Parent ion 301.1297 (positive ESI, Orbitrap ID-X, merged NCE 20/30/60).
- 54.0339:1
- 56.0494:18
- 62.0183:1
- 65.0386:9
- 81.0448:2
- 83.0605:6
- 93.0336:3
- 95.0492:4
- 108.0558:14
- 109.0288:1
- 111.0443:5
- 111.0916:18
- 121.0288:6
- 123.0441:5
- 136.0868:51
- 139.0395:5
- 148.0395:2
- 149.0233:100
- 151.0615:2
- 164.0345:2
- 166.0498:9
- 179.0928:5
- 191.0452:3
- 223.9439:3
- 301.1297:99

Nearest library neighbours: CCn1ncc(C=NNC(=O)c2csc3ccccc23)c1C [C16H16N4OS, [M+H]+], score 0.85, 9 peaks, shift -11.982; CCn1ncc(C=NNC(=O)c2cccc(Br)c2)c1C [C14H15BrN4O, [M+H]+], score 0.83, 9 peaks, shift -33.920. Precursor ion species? [M+H]+. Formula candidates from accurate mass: C15H16N4O3 (+0.6 ppm), C9H22Cl2N6O (-2.6 ppm), C12H20ClF3N2O (+2.7 ppm), C11H20F3N2O2P (+3.2 ppm), C10H17ClN8O (+3.5 ppm); 18 CHNOPSFCl formulas within 5 ppm. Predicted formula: C15H16N4O3. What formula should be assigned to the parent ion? C15H17N4O3+. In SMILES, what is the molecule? CCn1cc(C=NNC(=O)c2ccc3c(c2)OCO3)c(C)n1.
